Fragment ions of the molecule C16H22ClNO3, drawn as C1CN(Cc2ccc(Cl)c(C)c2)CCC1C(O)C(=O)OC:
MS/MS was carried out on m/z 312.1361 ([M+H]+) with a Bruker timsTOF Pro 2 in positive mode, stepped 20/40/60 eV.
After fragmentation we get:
strong (>30%): 139.0315 312.1371
medium (5-30%): 103.0544 77.0386 104.0617
weak (<5%): 172.0977
